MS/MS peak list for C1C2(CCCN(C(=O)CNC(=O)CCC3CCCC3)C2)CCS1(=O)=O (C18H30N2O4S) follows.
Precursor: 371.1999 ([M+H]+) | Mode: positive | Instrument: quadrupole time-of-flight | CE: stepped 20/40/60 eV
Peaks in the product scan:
Dominant: 190.090 [C8H16NO2S+] | Intermediate: 79.055 [C6H7+]	107.086 [C8H11+]	125.097 [C8H13O+]	154.123 [C9H16NO+]	182.118 [C10H16NO2+]	247.112	371.201 [C18H31N2O4S+] | Minor: 110.097 [C7H12N+]	188.075 [C8H14NO2S+]
Ion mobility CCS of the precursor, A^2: 184.7
